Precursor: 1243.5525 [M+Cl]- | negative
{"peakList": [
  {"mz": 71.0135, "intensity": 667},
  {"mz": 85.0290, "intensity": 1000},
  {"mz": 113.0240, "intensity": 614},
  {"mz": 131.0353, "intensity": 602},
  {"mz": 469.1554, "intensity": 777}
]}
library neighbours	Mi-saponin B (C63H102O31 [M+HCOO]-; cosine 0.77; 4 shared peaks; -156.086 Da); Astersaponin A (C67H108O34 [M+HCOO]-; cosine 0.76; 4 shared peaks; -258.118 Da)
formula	C57H92O27
fragments	469.1554 C18H29O14-, 131.0353 C5H7O4-, 113.0240 C5H5O3-, 85.0290 C4H5O2-, 71.0135 C3H3O2-
np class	Terpenoids > Triterpenoids > Oleanane triterpenoids
groups	ester; alcohol; glycoside
name	Butyroside A
smiles	CC1OC(OC2C(OC(=O)C34CCC(C)(C)CC3C3=CCC5C6(C)CC(O)C(OC7OC(CO)C(O)C(O)C7O)C(C)(CO)C6C(O)CC5(C)C3(C)CC4)OCC(O)C2O)C(O)C(O)C1OC1OCC(O)C(OC2OCC(O)(CO)C2O)C1O
reported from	Diploknema butyracea, Argania spinosa
instrument	Orbitrap ID-X
collision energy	NCE 20/30/60 merged
